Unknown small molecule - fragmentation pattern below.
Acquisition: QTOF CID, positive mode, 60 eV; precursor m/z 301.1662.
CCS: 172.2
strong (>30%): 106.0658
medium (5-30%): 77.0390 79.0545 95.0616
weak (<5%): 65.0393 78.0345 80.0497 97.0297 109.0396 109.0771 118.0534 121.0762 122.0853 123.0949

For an [M+H]+ ion, the uncharged species has mass 301.1662 - 1.0073 = 300.1589 Da.
Elemental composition C16H20N4O2 (+1.0 ppm, RDBE 9), picked from 27 formulas within 10 ppm.
Taking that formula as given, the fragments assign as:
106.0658 C7H8N+, loss of C9H13N3O2
95.0616 C5H7N2+, loss of C11H14N2O2
80.0497 C5H6N+, loss of C11H15N3O2
78.0345 C5H4N+, loss of C11H17N3O2
77.0390 C6H5+, loss of C10H16N4O2
The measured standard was (2S,3S)-2-(1-methyl-1H-pyrazol-4-yl)-N-[(3-methylpyridin-2-yl)methyl]oxolane-3-carboxamide (C16H20N4O2), SMILES Cc1cccnc1CNC(=O)C1CCOC1c1cnn(C)c1.
